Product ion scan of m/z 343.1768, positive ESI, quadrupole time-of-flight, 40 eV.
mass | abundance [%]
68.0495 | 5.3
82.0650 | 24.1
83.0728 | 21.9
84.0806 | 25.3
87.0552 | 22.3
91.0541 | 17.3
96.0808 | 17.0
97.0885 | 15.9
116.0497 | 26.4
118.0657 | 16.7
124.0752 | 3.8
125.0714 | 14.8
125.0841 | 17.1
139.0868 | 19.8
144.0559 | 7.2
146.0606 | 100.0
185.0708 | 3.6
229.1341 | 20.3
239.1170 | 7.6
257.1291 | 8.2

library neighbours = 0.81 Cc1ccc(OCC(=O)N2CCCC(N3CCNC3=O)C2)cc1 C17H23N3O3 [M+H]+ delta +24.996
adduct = [M+H]+
formula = C18H22N4O3
fragments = 146.0606 C9H8NO+; 116.0497 C8H6N+; 84.0806 C5H10N+
groups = amide; nitrile; urea; benzene ring; piperidine
smiles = N#CCc1ccc(OCC(=O)N2CCC(N3CCNC3=O)CC2)cc1
